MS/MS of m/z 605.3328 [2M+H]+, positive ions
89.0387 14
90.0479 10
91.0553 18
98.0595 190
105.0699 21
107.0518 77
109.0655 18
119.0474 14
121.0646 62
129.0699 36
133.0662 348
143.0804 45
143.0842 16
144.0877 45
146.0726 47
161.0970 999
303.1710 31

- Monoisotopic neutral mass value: 302.1630
- Which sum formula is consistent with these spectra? C17H22N2O3
- Key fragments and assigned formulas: 161.0970 C11H13O+, 143.0804 C6H11N2O2+, 133.0662 C9H9O+, 121.0646 C8H9O+, 98.0595 C5H8NO+
- Resolved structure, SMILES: COc1cccc(C2(NC(=O)C3CCC(=O)N3C)CCC2)c1
- MS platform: Bruker timsTOF Pro 2
- Collision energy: 60 eV
- Collision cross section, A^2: 248.5
